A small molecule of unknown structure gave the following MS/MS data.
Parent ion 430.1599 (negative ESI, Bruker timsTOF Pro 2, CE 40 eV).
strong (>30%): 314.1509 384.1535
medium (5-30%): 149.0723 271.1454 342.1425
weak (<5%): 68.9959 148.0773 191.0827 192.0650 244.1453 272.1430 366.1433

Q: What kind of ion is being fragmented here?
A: [M+HCOO]-
Q: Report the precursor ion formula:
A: C19H23F3N3O5-
Q: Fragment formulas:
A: 384.1535 C18H21F3N3O3-, 314.1509 C17H20N3O3-, 271.1454 C16H19N2O2-
Q: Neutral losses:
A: CH2O2 (formic acid from the adduct) to 384.1535
Q: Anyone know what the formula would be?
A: C18H22F3N3O3
Q: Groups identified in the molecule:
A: amide, benzene ring, piperidine, trifluoromethyl
Q: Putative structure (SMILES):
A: CC(=O)Nc1cc(C(=O)NCC2CCN(C(=O)C(F)(F)F)CC2)ccc1C
